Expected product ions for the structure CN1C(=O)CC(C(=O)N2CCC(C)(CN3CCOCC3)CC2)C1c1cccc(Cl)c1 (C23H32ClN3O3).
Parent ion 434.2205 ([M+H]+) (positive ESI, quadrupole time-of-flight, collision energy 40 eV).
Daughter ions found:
+++ [> 30 %]: 154.0422
++ [5–30 %]: 112.1125 281.1868
+ [≤ 5 %]: 100.0764 151.0316 194.1182 196.1337 225.1599 434.2218
